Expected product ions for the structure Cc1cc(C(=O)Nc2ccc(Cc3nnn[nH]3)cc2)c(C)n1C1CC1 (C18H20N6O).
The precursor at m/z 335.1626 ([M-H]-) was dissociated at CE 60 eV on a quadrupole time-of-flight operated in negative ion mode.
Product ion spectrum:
mass 92.052, relInt 6, ann C6H6N-
mass 94.066, relInt 37, ann C6H8N-
mass 116.050, relInt 5, ann C8H6N-
mass 117.045, relInt 7, ann C7H5N2-
mass 118.066, relInt 100, ann C8H8N-
mass 119.061, relInt 17, ann C7H7N2-
mass 144.056, relInt 14, ann C8H6N3-
Ion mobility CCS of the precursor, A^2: 178.2
